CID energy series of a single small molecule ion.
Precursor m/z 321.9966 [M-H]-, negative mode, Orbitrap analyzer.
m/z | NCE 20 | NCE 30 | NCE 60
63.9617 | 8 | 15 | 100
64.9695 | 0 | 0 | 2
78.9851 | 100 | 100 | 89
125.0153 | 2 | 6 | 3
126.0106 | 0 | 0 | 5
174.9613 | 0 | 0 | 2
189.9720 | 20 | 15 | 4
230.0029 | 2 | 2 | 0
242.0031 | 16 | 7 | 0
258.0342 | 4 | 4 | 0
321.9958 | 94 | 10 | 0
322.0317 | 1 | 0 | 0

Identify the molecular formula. C11H14ClNO4S2. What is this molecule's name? 4-chloro-N-(3-methyl-1,1-dioxothiolan-3-yl)benzenesulfonamide. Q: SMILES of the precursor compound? CC1(NS(=O)(=O)c2ccc(Cl)cc2)CCS(=O)(=O)C1.
